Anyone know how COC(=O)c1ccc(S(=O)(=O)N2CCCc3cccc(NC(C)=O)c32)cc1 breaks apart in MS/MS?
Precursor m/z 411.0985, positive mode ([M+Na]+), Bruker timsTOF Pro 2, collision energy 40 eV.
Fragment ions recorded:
peak_mz:
84.0794,130.0627,130.0661,147.0926,161.0706,161.0750,171.0936,171.0997,176.0868,189.0992,189.1038,195.0894,196.0611,197.0694,198.0681,212.0898,212.0949,254.0706,254.0838
Abund:
3,6,3,100,5,3,5,5,4,2,9,29,66,49,8,7,14,35,7
label:
-,C7H9NNa+,-,C9H11N2+,C9H9N2O+,-,-,-,-,-,-,C11H12N2Na+,-,C10H10N2NaO+,-,-,-,-,-
Collision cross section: 195.1
